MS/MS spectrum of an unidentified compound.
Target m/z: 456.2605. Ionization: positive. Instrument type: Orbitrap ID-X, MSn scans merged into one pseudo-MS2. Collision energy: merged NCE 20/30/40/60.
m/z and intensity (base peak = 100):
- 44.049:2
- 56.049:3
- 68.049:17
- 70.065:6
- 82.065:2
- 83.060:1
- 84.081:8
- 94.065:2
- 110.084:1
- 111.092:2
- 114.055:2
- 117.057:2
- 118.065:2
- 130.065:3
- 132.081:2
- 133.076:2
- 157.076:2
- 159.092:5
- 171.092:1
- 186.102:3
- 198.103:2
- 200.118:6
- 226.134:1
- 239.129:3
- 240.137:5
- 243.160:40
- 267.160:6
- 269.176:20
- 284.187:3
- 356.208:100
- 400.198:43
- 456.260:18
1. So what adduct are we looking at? [M+H]+
2. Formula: C24H33N5O4
3. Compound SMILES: Cc1cc(N2CCN(C3CC(C(=O)O)N(C(=O)OC(C)(C)C)C3)CC2)n(-c2ccccc2)n1
